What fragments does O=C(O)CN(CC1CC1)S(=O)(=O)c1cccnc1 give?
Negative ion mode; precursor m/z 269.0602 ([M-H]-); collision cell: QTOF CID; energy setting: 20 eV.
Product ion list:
strong (>30%): 141.9971 [C5H4NO2S-]
medium (5-30%): 78.0351 [C5H4N-] 211.0550 [C9H11N2O2S-] 269.0600 [C11H13N2O4S-]
Ion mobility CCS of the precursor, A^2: 157.6
